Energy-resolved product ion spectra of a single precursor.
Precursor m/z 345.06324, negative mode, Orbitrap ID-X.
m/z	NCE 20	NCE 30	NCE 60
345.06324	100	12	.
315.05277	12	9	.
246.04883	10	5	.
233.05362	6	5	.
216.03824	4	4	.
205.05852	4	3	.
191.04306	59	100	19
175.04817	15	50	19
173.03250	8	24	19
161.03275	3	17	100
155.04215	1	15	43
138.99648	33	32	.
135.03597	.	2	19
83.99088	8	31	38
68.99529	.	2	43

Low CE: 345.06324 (C13H12F3N4O2S-) most intense. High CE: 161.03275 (C6H4F3N2-) most intense.
ADDUCT	[M-H]-
FRAGMENTS	315.05277 C12H10F3N4OS-, 175.04817 C7H6F3N2-, 173.03250 C7H4F3N2-, 161.03275 C6H4F3N2-, 155.04215 C7H5F2N2-, 138.99648 C5H3N2OS-, 83.99088 C3H2NS-, 68.99529 CF3-
FORMULA	C13H13F3N4O2S
SMILES	O=C(Cn1nc(C(F)(F)F)c2c1CCOC2)NCc1nccs1
